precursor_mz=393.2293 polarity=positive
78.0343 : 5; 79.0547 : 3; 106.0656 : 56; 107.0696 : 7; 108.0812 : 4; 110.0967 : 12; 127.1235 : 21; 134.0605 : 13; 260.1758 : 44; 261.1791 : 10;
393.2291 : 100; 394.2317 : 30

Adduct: [M+H]+
Neutral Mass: 392.2212
Formula: C23H28N4O2
Smiles: CC(C(=O)N1CC2CCCN(C(=O)C(C)c3cccnc3)C2C1)c1cccnc1
Instrument: Bruker timsTOF Pro 2
Collision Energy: 20/40/60 eV combined
Ccs: 188.4
